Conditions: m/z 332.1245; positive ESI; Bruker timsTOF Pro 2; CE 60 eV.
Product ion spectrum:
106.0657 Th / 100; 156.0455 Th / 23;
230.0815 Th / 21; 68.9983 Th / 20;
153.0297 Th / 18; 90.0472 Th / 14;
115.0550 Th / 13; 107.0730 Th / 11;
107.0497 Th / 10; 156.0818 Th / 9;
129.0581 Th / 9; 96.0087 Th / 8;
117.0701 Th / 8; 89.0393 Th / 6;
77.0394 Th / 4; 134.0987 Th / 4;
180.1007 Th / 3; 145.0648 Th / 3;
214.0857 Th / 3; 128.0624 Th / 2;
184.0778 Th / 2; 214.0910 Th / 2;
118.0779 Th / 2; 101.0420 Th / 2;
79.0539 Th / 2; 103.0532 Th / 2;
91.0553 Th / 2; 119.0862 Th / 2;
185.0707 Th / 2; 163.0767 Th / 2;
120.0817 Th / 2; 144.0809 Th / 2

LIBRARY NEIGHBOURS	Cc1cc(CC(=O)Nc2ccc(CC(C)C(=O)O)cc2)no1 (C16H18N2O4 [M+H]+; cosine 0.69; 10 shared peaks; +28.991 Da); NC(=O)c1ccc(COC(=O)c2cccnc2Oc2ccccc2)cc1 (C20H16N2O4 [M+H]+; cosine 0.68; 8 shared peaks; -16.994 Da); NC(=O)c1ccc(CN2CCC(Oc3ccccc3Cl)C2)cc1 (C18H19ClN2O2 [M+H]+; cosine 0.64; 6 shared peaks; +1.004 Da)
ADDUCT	[M+H]+
NEUTRAL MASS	331.1168
FORMULA	C16H17N3O5
PRECURSOR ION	C16H18N3O5+
DIAGNOSTIC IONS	77.0394 = phenyl
SMILES	CC(Cc1ccc(NC(=O)c2c[nH]c(=O)n(C)c2=O)cc1)C(=O)O
